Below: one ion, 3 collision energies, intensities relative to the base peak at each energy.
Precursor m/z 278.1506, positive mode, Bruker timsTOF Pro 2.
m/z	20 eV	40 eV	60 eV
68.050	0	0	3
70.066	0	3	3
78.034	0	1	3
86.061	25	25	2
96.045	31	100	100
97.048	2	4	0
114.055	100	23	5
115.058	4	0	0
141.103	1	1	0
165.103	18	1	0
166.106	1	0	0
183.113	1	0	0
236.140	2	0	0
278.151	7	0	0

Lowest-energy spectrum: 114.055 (C5H8NO2+) on top. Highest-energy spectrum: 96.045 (C5H6NO+) on top.
Which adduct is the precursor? [M+H]+. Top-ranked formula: C14H19N3O3. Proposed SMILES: CC(=O)N(C)CC(=O)N1CCC(Oc2ccncc2)C1. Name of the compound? N-methyl-N-{2-oxo-2-[(3R)-3-(pyridin-4-yloxy)pyrrolidin-1-yl]ethyl}acetamide.
